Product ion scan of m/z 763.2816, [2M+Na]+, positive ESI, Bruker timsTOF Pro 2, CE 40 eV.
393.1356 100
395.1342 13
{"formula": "C18H24ClFN2O3"}
